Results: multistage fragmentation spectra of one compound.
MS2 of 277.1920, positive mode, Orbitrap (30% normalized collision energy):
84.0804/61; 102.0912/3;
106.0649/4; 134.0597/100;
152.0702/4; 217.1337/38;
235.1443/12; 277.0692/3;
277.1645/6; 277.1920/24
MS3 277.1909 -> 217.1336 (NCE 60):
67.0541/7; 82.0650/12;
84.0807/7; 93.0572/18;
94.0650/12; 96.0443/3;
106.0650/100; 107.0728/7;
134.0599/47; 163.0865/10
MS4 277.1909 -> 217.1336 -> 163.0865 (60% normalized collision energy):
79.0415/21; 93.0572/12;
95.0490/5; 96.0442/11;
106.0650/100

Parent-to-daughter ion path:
C16H25N2O2+ -(C3H8O)-> C13H17N2O+ -(C4H6)-> C9H11N2O+
Anyone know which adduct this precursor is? [M+H]+. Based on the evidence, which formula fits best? C16H24N2O2. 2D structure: CC(C)OC1CCN(C(=O)CCc2cccnc2)CC1.
